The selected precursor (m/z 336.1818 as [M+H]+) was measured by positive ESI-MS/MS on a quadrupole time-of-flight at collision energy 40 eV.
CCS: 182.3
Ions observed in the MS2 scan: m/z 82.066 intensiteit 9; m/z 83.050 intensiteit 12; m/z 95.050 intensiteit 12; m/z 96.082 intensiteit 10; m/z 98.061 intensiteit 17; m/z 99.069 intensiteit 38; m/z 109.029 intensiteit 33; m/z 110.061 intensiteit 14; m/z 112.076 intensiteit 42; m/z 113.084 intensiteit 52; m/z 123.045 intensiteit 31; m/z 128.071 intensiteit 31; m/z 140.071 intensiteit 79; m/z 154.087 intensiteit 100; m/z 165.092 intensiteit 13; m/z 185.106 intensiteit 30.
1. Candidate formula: C18H25NO5
2. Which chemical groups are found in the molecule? amide, benzene ring, morpholine
3. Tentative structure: O(CC(=O)N1CCOCC12CCOC2)c1ccc(OCCC)cc1
